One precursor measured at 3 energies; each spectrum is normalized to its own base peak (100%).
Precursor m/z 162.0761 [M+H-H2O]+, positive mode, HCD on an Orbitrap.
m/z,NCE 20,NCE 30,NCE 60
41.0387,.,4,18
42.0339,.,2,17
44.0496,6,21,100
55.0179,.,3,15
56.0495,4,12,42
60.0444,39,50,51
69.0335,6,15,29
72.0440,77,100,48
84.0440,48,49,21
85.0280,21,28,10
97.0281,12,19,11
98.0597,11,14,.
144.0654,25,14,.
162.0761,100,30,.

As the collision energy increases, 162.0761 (C6H12NO4+) gives way to 44.0496 (C2H6N+) as the dominant ion.
- Can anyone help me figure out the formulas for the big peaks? 144.0654 C6H10NO3+, 98.0597 C5H8NO+, 97.0281 C5H5O2+, 85.0280 C4H5O2+, 84.0440 C4H6NO+, 72.0440 C3H6NO+, 69.0335 C4H5O+, 60.0444 C2H6NO+
- Suggest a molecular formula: C6H13NO5
- Metabolite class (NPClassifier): Carbohydrates; Aminosugars and aminoglycosides; Aminosugars
- Give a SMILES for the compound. NC(C=O)C(O)C(O)C(O)CO
- Name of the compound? 2-Amino-2-deoxymannose
